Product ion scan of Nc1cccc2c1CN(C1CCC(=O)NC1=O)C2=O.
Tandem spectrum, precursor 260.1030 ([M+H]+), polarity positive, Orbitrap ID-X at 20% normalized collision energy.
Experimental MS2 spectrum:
**30-100%** 149.071 [C8H9N2O+]
**5-30%** 187.087 [C11H11N2O+]
**0-5%** 215.082 [C12H11N2O2+],260.103 [C13H14N3O3+]
